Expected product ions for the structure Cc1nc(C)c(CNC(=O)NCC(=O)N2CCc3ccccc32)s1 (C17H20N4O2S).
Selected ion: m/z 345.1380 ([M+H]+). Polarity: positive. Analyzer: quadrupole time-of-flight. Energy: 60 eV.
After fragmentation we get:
77.039/0.05 85.011/0.55 87.006/0.03 91.055/0.03 103.054/0.06 114.037/0.14 117.058/0.03 118.065/0.13 119.073/0.11 120.081/1.00 126.038/1.00 127.045/0.50 128.033/0.05 132.081/0.16 146.061/0.07 169.044/0.39
